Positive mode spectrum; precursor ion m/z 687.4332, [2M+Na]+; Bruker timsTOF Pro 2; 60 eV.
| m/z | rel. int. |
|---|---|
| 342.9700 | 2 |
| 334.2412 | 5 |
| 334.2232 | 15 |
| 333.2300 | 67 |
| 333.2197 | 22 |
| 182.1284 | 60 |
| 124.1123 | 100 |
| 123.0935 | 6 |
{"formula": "C18H28N4O2", "groups": "amide; secondary amine; piperidine; pyrrolidine", "smiles": "Cc1nc(CC2CCCN(C(=O)C3CC4CCCCC4N3)C2)no1"}
